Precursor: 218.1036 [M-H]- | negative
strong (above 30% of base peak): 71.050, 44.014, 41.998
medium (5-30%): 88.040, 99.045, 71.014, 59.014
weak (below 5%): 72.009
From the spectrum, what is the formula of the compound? C9H17NO5
Which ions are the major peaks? 71.050 C4H7O-; 44.014 CH2NO-; 41.998 CNO-
What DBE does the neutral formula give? 2
Which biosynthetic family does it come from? Amino acids and Peptides > Small peptides > Dipeptides
Compound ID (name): pantothenic acid
SMILES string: CC(C)(CO)C(O)C(=O)NCCC(=O)O
Isolated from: Caenorhabditis elegans
Instrument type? Orbitrap ID-X
Energy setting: 60% (normalized)
